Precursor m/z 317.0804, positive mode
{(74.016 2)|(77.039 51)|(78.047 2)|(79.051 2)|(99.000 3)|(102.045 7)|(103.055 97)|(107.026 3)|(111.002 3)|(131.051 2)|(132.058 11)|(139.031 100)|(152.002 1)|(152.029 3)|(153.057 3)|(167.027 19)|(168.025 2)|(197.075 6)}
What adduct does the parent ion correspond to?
[M+H]+
Enter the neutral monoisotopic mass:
316.0727
Formulas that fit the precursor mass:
C12H22ClFO2S2 (-0.8 ppm), C15H13ClN4O2 (+1.3 ppm), C9H17FN2O7S (-2.9 ppm), C10H14Cl2N8 (+4.0 ppm), C10H21O7PS (-4.5 ppm); 78 CHNOPSFCl formulas within 10 ppm
Suggest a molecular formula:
C15H13ClN4O2
Elemental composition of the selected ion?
C15H14ClN4O2+
Formula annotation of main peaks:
152.029 C8H7ClN+, 111.002 C6H4Cl+, 103.055 C8H7+, 77.039 C6H5+
Elucidated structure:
Cc1noc2ncnc(NCc3cc(Cl)cc4c3OCC4)c12
Identified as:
N-[(5-chloro-2,3-dihydro-1-benzofuran-7-yl)methyl]-3-methyl-[1,2]oxazolo[5,4-d]pyrimidin-4-amine
Which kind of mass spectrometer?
Bruker timsTOF Pro 2
Collision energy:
60 eV
CCS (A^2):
173.0
